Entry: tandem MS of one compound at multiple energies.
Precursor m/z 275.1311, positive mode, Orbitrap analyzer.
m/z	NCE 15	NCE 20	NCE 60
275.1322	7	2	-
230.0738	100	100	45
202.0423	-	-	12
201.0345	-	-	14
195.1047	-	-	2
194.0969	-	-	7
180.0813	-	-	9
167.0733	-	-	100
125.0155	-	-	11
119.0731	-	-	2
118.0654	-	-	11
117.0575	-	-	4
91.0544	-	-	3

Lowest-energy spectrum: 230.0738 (C14H13ClN+) on top. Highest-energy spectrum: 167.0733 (C12H9N+) on top.
adduct	[M+H]+
formula	C16H19ClN2
smiles	c1(C(CCN(C)C)c2ccc(Cl)cc2)ccccn1
name	Dexchlorpheniramine
